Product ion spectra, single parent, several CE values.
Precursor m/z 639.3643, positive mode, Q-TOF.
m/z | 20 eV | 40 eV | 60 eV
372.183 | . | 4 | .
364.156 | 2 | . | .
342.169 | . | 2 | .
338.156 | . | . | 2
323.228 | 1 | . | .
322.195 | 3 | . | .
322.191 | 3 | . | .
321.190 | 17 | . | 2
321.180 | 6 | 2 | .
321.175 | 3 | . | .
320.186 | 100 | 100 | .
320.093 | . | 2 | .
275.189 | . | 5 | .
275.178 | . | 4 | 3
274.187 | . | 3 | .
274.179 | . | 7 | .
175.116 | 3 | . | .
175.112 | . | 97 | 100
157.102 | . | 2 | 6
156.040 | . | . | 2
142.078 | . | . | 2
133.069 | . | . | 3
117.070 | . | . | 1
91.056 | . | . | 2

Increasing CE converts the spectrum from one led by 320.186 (C18H26NO4+) to one led by 175.112 (C12H15O+).
Q: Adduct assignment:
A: [2M+H]+
Q: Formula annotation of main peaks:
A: 320.186 C18H26NO4+, 175.112 C12H15O+
Q: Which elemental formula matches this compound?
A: C18H25NO4
Q: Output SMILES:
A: CC(C)(C)Cc1ccccc1C(=O)N1CCOC(C)(C(=O)O)C1
